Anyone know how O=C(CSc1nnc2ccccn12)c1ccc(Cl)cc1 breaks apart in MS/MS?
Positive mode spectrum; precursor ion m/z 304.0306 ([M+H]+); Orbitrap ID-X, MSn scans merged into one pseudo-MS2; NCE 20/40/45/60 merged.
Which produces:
304.0306 100 C14H11ClN3OS+
151.0198 73 C6H5N3S+
93.0446 60
96.0443 21
150.0121 16 C6H4N3S+
125.0151 13 C7H6Cl+
66.0337 11
78.0337 9
51.0229 7
56.0494 6
79.0415 6
89.0384 4 C7H5+
120.0556 3 C6H6N3+
94.0524 3
41.0386 2
105.0446 2
